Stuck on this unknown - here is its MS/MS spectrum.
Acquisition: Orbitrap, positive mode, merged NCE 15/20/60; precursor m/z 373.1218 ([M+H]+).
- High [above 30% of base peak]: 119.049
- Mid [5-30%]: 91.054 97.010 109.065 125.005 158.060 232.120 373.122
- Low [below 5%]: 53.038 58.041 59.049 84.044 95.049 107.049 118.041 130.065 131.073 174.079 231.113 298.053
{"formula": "C19H20N2O4S", "smiles": "COCCNc1oc(-c2ccccc2C)nc1S(=O)(=O)c1ccccc1"}
